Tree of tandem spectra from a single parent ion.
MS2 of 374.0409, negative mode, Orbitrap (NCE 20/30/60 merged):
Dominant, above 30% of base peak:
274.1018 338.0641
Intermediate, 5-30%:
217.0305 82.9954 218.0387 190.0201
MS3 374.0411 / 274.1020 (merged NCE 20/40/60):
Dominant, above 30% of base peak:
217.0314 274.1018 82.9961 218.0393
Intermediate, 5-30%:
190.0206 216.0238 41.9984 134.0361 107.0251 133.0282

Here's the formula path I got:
C14H17ClN3O3S2-, minus ClHO2S gives C14H16N3OS-
Adduct	[M+Cl]-
Formula	C14H17N3O3S2
Smiles	CC(C)(C)n1nc2c(c1NC(=O)c1cccs1)CS(=O)(=O)C2
